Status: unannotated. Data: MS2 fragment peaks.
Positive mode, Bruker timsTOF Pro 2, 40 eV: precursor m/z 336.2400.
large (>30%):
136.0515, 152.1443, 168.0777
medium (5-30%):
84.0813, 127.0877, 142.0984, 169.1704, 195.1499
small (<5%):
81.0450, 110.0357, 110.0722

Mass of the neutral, [M+H]+ basis: 336.2400 - 1.0073 = 335.2327 Da
The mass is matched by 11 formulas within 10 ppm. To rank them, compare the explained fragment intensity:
C14H30FN5O3 -1.6 ppm, 100%
C17H29N5O2 +1.8 ppm, 100%
C15H34N3O3P -3.1 ppm, 92%
Fragment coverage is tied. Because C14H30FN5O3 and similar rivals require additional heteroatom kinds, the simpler C17H29N5O2 is chosen (+1.8 ppm; RDBE 6).
Observed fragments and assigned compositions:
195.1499 C11H19N2O+, loss of C6H11N3O
169.1704 C10H21N2+, loss of C7H9N3O2
168.0777 C7H10N3O2+, loss of C10H20N2
152.1443 C10H18N+, loss of C7H12N4O2
142.0984 C6H12N3O+, loss of C11H18N2O
136.0515 C6H6N3O+, loss of C11H24N2O
84.0813 C5H10N+, loss of C12H20N4O2; tetrahydropyridinium (piperidine type)
Fragmentation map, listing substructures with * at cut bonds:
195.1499 *C(=O)NC1CCN(C2CCCC2)CC1
169.1704 *NC1CCN(C2CCCC2)CC1
168.0777 *C(=O)Nc1ccn(CCOC)n1
152.1443 *C1CCN(C2CCCC2)CC1
Our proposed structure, c1cc(NC(=O)NC2CCN(C3CCCC3)CC2)nn1CCOC, matches the formula C17H29N5O2.
